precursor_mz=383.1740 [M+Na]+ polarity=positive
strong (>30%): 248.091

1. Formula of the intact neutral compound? C20H25FN2O3
2. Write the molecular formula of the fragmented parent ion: C20H25FN2NaO3+
3. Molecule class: Benzene and substituted derivatives / Styrenes
4. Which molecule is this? Flobetapir
5. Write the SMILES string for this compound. CNc1ccc(C=Cc2ccc(OCCOCCOCCF)nc2)cc1
6. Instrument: Orbitrap ID-X
7. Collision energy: NCE 45
